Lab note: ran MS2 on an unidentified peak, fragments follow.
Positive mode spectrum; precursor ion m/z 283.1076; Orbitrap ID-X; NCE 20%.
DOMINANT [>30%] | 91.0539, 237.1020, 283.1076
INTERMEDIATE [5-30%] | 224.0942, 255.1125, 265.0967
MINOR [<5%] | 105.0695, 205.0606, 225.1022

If [M+H]+ is correct, the neutral compound is 283.1076 - 1.0073 = 282.1003 Da.
Accurate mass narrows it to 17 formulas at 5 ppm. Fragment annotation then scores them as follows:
C16H14N2O3 -0.4 ppm, 100%
C7H16FN6O3P -0.8 ppm, 100%
C12H18F3O2P +2.4 ppm, 62%
C11H15ClN6O +2.6 ppm, 69%
C10H15N6O2P +3.2 ppm, 63%
Rather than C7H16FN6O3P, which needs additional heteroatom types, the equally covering C16H14N2O3 is selected (-0.4 ppm, RDBE 11).
Fragments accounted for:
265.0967 C16H13N2O2+, loss of water (H2O)
255.1125 C15H15N2O2+, loss of carbon monoxide (CO)
237.1020 C15H13N2O+, loss of formic acid (or H2O + CO) (CH2O2)
224.0942 C14H12N2O+, loss of C2H3O2
91.0539 C7H7+, loss of C9H8N2O3; benzyl/tropylium
These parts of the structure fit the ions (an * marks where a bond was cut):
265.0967 *C(=O)COc1nn(Cc2ccccc2)c2ccccc12
237.1020 *COc1nn(Cc2ccccc2)c2ccccc12
224.0942 *Oc1nn(Cc2ccccc2)c2ccccc12
91.0539 *Cc1ccccc1
Here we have bendazac, C16H14N2O3, whose SMILES is O=C(O)COc1nn(Cc2ccccc2)c2ccccc12.
